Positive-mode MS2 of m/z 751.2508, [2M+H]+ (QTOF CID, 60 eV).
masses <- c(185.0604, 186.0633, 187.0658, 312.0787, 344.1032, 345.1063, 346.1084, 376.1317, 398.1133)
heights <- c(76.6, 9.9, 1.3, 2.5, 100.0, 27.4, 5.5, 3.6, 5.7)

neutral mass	375.1219
formula	C21H17N3O4
fragments	344.1032 C20H14N3O3+, 185.0604 C12H9O2+
smiles	COC(=O)c1n[nH]c2ccc(NC(=O)c3cc4ccccc4cc3OC)cc12
